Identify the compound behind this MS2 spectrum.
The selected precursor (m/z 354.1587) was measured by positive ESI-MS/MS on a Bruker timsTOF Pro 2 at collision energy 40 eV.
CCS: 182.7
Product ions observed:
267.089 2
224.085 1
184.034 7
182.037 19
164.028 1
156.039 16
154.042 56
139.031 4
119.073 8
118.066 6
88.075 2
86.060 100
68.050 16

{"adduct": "[M+H]+", "neutral_mass": "353.1506", "formula": "C17H24ClN3O3", "rdbe": "7", "groups": "amide, alcohol, secondary amine, tertiary amine, benzene ring, morpholine, pyrrolidine", "smiles": "O=C(NCC(c1cccc(Cl)c1)N1CCOCC1)C1CC(O)CN1"}
